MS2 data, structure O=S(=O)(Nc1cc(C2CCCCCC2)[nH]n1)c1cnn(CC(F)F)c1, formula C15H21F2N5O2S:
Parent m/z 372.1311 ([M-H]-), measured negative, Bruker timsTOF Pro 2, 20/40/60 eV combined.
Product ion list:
91.029 5 C5H3N2-
111.036 3 C5H4FN2-
131.043 65 C5H5F2N2-
195.005 59 C5H5F2N2O2S-
372.132 100 C15H20F2N5O2S-
CCS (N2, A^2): 200.5
